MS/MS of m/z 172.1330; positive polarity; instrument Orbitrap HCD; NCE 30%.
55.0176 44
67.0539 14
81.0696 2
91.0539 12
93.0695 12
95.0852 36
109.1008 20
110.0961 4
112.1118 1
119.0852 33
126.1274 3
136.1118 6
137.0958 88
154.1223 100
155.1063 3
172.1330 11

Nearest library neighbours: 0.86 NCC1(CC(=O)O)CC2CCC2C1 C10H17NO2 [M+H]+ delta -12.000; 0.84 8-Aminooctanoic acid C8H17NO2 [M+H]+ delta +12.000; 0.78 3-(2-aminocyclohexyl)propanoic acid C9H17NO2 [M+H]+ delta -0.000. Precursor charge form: [M+H]+. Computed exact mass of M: 171.1259. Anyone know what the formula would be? C9H17NO2. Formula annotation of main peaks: 154.1223 C9H16NO+, 137.0958 C9H13O+, 119.0852 C9H11+, 95.0852 C7H11+, 55.0176 C3H3O+. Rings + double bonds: 2. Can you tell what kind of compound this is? Amino acids, peptides, and analogues. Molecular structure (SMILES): NCC1(CC(=O)O)CCCCC1. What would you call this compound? gabapentin.
